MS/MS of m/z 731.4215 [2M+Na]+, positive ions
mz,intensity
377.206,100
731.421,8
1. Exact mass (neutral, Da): 354.2155
2. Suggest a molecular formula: C18H30N2O5
3. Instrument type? Bruker timsTOF Pro 2
4. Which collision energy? 20 eV
5. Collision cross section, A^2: 278.2
